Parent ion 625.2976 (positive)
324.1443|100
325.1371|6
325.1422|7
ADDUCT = [2M+Na]+
NEUTRAL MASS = 301.1539
FORMULA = C15H19N5O2
INSTRUMENT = Bruker timsTOF Pro 2
COLLISION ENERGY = 20 eV
CCS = 240.7
